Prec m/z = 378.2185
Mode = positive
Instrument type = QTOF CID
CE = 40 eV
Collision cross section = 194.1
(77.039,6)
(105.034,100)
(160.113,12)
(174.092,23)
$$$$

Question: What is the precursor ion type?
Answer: [M+H]+
Question: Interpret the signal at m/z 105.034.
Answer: C7H5O+
Question: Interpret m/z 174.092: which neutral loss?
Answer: C12H16N2O
Question: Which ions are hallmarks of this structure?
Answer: 105.034 = benzoyl; 77.039 = phenyl
Question: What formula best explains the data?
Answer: C23H27N3O2
Question: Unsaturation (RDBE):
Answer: 12
Question: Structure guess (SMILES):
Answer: CN1CCC(NC(=O)C2CCCN2C(=O)c2ccccc2)C1c1ccccc1
Question: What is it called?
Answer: 1-benzoyl-N-(1-methyl-2-phenylpyrrolidin-3-yl)pyrrolidine-2-carboxamide
